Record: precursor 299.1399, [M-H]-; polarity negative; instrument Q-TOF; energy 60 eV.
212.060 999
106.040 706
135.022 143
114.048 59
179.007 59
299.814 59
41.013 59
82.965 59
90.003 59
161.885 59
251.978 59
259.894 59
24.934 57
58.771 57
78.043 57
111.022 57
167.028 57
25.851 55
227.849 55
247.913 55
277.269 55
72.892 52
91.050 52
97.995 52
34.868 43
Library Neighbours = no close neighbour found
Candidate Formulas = C15H22F2N2S (0.0 ppm), C17H20N2O3 (-0.7 ppm), C10H20N8OS (-3.0 ppm); 32 CHNOPSFCl formulas within 10 ppm
Formula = C17H20N2O3
Fragments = 212.060 C12H8N2O2-
Smiles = CCOc1cc(C(=O)Nc2ccc(=O)n(CC)c2)ccc1C
